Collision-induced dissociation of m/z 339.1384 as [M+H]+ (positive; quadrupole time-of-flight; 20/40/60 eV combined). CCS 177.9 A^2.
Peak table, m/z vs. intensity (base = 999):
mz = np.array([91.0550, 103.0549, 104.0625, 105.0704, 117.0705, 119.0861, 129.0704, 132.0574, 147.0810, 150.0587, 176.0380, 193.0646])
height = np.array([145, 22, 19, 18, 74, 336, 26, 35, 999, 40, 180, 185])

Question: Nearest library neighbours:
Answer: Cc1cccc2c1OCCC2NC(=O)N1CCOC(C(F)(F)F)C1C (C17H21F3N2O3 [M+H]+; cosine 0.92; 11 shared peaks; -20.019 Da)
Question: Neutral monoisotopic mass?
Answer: 338.1300
Question: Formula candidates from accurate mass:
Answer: C17H18N6S (-0.7 ppm), C21H19FO3 (-2.1 ppm), C16H22N2O4S (+3.2 ppm), C11H22F4N2O3S (+7.1 ppm), C19H16F2N4 (-9.4 ppm); 67 CHNOPSFCl formulas within 10 ppm
Question: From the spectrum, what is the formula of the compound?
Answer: C16H22N2O4S
Question: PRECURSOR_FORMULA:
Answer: C16H23N2O4S+
Question: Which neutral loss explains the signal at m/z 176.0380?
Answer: C10H13NO
Question: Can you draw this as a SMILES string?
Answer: Cc1cccc2c1OCCC2NC(=O)N1CCC(S(C)(=O)=O)C1
